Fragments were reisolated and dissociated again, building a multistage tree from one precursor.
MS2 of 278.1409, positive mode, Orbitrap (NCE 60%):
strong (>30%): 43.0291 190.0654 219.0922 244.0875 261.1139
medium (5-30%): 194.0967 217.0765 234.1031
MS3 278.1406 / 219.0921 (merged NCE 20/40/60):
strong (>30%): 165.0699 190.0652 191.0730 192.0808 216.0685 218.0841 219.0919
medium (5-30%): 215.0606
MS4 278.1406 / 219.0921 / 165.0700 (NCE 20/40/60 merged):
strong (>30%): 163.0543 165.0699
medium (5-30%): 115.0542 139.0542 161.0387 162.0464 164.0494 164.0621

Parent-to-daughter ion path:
C16H16N5+, minus CH5N3 gives C15H11N2+, minus C2H2N2 gives C13H9+
Q: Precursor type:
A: [M+H]+
Q: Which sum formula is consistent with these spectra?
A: C16H15N5
Q: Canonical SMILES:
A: N=C(N)c1ccc(-c2cc3ccc(C(=N)N)cc3[nH]2)cc1
Q: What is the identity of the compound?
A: dapi
